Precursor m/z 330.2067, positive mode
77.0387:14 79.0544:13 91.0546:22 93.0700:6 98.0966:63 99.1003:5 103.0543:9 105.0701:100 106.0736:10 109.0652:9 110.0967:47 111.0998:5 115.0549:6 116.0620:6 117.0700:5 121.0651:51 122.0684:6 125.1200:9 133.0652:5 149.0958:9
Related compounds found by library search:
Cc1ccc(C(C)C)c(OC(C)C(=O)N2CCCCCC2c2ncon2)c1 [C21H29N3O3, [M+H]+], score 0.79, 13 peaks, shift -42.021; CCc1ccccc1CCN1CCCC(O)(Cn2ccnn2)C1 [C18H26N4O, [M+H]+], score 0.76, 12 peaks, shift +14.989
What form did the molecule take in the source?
[M+H-NH3]+
What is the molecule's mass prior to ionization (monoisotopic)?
346.2256
Elemental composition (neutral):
C20H30N2O3
Which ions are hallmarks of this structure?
91.0546 = benzyl/tropylium; 77.0387 = phenyl
Please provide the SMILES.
Cc1ccc(C(C)C)c(OC(C)C(=O)N2CCC(C)CC2C(N)=O)c1
Instrument:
Bruker timsTOF Pro 2
Which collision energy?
60 eV
Collision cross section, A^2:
178.1
